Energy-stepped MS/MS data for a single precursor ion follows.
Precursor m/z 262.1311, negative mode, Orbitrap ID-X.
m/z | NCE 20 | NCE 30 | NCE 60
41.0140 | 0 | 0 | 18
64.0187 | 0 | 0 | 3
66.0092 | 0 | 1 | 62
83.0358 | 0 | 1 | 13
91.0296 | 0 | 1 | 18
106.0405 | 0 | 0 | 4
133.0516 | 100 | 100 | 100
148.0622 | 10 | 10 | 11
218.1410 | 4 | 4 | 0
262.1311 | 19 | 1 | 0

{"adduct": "[M-H]-", "fragments": "148.0622 C6H6N5-; 133.0516 C6H5N4-", "formula": "C12H17N5O2", "smiles": "CCCCC(Nc1cc(C)nc2ncnn12)C(=O)O"}
